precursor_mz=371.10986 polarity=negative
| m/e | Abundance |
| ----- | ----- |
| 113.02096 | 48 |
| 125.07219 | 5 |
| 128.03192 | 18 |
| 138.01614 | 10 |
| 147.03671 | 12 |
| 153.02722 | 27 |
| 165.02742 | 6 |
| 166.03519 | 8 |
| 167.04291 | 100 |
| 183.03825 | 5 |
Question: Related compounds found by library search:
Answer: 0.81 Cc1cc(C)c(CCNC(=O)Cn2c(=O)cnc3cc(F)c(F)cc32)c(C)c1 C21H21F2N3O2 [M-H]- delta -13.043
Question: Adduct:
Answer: [M+Cl]-
Question: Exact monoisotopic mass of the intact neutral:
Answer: 336.1398
Question: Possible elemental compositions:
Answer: C11H24N6O2S2 (+0.7 ppm), C16H18F2N4O2 (+2.0 ppm), C12H23F3O7 (+2.6 ppm), C16H27ClFO2P (-4.9 ppm); 27 CHNOPSFCl formulas within 5 ppm
Question: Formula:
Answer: C16H18F2N4O2
Question: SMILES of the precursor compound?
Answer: CC(=O)N1CCC(NC(=O)Cn2cnc3cc(F)c(F)cc32)CC1
Question: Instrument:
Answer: Orbitrap ID-X
Question: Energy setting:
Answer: NCE 60
